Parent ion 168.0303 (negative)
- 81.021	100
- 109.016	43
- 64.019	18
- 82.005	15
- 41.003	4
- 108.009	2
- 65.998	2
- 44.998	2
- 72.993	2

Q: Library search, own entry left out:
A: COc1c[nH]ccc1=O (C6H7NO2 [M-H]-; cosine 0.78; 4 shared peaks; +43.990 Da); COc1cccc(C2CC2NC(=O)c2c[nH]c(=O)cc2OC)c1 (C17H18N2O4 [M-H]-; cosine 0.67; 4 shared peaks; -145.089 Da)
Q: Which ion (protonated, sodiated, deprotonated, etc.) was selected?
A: [M-H]-
Q: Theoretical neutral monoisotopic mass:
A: 169.0375
Q: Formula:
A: C7H7NO4
Q: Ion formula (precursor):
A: C7H6NO4-
Q: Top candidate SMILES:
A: COc1cc[nH]c(=O)c1C(=O)O
Q: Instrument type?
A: Orbitrap ID-X
Q: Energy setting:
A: NCE 60
